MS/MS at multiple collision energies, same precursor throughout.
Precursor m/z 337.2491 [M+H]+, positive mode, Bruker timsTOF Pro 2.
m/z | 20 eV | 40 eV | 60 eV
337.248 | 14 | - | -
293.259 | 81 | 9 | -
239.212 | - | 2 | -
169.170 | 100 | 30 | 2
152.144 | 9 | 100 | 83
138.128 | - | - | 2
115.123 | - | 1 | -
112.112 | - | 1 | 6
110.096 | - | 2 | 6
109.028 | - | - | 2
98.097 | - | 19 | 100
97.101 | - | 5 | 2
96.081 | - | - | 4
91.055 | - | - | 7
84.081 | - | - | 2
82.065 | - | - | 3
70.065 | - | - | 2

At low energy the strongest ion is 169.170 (C10H21N2+), but at high energy 98.097 (C6H12N+) outgrows it.
{"fragments": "293.259 C18H33N2O+; 169.170 C10H21N2+; 152.144 C10H18N+; 98.097 C6H12N+", "formula": "C19H32N2O3", "smiles": "O=C(O)C1(C(=O)NCC2CCN(CC3CC3)CC2)CCCCCC1"}
